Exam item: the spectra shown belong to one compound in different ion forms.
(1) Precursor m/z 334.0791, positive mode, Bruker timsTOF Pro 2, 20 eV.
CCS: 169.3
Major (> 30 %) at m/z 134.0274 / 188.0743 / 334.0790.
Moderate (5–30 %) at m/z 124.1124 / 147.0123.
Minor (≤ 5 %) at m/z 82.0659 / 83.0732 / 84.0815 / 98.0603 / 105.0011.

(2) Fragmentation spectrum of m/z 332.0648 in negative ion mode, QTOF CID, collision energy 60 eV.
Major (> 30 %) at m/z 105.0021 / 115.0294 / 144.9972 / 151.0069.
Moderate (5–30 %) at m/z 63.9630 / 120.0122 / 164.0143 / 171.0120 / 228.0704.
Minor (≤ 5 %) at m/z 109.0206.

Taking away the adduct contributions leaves 333.0718 from 334.0791 as [M+H]+, 333.0721 from 332.0648 as [M-H]-.
1. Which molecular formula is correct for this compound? C13H17ClFN3O2S
2. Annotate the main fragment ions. from the [M+H]+ precursor, 188.0743 C8H14NO2S+; 147.0123 C5H5ClFN2+; 134.0274 C4H8NO2S+
3. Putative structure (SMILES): O=S(=O)(C1CC1)N1CCC(Nc2ncc(Cl)cc2F)CC1
